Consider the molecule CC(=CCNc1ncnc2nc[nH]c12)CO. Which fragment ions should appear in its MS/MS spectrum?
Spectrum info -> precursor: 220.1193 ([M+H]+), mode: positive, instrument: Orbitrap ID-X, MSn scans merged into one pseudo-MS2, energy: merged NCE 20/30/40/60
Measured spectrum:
strong (>30%): 136.062 220.119
medium (5-30%): 43.018 65.013 67.029 92.024 119.035 137.046 148.062 185.082 202.109
weak (<5%): 55.029
